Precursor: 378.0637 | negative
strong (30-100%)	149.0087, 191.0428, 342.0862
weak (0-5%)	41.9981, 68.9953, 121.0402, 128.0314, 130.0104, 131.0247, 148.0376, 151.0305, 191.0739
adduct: [M+Cl]-
candidate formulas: C15H13F4N3O2 (-0.3 ppm), C14H24Cl2FNOS (+1.0 ppm), C18H15F2N3S (-3.4 ppm), C9H19Cl2N7O3 (+4.8 ppm); 42 CHNOPSFCl formulas within 5 ppm
formula: C15H13F4N3O2
neutral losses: ClH (hydrogen chloride) to 342.0862
smiles: c1cc(C(F)(F)F)nn(C(C)C(=O)Nc2cc(F)ccc2C)c1=O
instrument: Orbitrap ID-X
collision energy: merged NCE 15/20/60
